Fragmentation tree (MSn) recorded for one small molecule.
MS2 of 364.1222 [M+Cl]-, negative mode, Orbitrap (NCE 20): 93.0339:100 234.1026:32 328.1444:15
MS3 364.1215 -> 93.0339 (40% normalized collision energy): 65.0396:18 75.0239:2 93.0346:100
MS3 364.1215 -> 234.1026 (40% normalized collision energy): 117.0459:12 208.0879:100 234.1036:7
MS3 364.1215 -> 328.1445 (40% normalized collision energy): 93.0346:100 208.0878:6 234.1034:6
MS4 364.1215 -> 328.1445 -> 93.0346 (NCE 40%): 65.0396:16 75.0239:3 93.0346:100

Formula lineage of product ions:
C21H19ClN3O- -(C15H14ClN3)-> C6H5O-
C21H19ClN3O- -(C6H7ClO)-> C15H12N3-
C21H19ClN3O- -(ClH)-> C21H18N3O- -(C15H13N3)-> C6H5O-
Neutral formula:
C21H19N3O
SMILES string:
c1ccc(Nc2nc3ccccc3n2CCOc2ccccc2)cc1
